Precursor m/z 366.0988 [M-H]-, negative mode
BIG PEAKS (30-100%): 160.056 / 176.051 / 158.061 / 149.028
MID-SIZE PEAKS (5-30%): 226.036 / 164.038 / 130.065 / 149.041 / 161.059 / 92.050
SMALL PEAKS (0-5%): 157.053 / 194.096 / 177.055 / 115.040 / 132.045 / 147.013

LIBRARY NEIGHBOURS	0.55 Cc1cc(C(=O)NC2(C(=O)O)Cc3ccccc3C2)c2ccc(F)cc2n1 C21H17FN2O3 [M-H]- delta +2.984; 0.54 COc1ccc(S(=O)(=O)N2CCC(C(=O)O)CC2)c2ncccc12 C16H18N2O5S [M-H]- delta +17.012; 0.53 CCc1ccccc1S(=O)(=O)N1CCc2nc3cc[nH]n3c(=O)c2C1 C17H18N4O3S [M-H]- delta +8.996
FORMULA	C15H20F3NO4S
NAME	N-{[4-methyl-2-(2,2,2-trifluoroethoxy)phenyl]methyl}-1-(oxolan-3-yl)methanesulfonamide
SMILES	Cc1ccc(CNS(=O)(=O)CC2CCOC2)c(OCC(F)(F)F)c1
INSTRUMENT	Bruker timsTOF Pro 2
COLLISION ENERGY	40 eV
CCS	198.9
